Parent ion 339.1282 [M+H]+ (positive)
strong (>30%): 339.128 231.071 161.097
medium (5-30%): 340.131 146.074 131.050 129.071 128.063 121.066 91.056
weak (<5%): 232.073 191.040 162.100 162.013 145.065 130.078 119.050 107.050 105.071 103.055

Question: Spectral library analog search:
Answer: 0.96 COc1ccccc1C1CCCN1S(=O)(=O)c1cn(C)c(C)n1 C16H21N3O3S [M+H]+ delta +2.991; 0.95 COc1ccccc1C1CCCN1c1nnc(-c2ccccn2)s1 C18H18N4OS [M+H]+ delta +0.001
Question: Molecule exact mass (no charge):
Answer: 338.1201
Question: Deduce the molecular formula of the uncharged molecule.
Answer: C18H18N4OS
Question: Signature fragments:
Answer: 91.056 = benzyl/tropylium
Question: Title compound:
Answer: 2-{5-[2-(4-methoxyphenyl)pyrrolidin-1-yl]-1,3,4-thiadiazol-2-yl}pyridine
Question: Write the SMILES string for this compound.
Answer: c1(OC)ccc(C2CCCN2c2nnc(-c3ccccn3)s2)cc1
Question: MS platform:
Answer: Bruker timsTOF Pro 2
Question: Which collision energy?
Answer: stepped 20/40/60 eV
Question: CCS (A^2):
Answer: 178.8
